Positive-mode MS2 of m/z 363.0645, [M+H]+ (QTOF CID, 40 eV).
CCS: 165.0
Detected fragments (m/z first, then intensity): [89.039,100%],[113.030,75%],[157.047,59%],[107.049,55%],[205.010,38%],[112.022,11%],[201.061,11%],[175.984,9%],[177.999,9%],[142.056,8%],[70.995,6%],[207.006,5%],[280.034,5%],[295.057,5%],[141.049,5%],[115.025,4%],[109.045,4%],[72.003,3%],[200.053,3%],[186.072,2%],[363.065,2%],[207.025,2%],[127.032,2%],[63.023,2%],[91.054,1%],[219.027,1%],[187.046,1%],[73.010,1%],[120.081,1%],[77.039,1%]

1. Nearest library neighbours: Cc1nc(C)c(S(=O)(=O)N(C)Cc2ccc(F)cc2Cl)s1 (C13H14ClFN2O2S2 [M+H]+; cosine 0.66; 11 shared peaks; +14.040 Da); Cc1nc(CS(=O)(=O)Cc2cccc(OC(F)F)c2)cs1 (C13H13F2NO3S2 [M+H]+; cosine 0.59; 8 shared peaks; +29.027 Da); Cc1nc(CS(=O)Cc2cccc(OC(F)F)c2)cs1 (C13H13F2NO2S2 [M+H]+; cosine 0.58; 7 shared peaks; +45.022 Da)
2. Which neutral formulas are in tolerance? C12H16ClF4N2O2P (-0.5 ppm), C14H16F2N2O3S2 (+0.5 ppm), C11H15ClN6O4S (+2.3 ppm), C9H20ClN4O5PS (-2.3 ppm), C13H11F4N4O2P (+4.6 ppm); 152 CHNOPSFCl formulas within 10 ppm
3. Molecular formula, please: C14H16F2N2O3S2
4. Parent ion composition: C14H17F2N2O3S2+
5. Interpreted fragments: 113.030 C5H7NS+, 107.049 C7H7O+, 89.039 C7H5+
6. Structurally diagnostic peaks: 107.049 = hydroxybenzyl
7. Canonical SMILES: Cc1nc(C)c(S(=O)(=O)N(C)Cc2ccc(OC(F)F)cc2)s1
